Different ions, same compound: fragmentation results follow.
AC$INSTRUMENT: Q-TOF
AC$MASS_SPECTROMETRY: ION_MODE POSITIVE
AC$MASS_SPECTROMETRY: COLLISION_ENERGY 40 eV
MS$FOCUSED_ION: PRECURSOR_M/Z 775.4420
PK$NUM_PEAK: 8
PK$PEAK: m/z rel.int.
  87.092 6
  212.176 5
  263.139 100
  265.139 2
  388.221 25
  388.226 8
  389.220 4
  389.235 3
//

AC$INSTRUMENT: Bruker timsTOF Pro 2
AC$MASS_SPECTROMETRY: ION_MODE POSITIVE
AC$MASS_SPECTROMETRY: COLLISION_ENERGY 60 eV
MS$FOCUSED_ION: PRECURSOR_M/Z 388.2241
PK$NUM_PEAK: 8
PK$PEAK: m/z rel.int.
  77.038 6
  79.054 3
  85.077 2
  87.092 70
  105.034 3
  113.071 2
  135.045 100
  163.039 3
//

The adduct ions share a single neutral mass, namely 387.2174 from 775.4420 as [2M+H]+; 387.2168 from 388.2241 as [M+H]+.
Based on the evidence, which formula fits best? C21H29N3O4. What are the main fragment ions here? from the [2M+H]+ precursor, 263.139 C14H19N2O3+; 212.176 C11H22N3O+; 87.092 C4H11N2+. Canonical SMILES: O=C(CCc1ccc2c(c1)OCO2)N1CCN(C(=O)NC2CCCCC2)CC1.
